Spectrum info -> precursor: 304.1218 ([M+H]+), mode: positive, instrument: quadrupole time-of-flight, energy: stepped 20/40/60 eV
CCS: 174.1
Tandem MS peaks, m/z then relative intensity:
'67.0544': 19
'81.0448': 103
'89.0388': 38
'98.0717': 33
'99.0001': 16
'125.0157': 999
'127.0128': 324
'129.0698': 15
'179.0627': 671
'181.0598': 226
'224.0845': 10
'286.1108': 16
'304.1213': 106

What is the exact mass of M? 303.1138. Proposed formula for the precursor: C16H19ClN3O+. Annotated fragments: 179.0627 C11H12Cl+, 125.0157 C7H6Cl+, 98.0717 C4H8N3+, 89.0388 C7H5+, 81.0448 C4H5N2+. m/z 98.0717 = C4H8N3+. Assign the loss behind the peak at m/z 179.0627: C5H7N3O. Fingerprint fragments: 125.0157 = chlorobenzyl. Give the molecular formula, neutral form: C16H18ClN3O. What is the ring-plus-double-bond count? 9. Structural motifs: amide, benzene ring, pyrazole, aryl chloride. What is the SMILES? O=C(NCc1cc[nH]n1)C1(c2ccc(Cl)cc2)CCCC1.
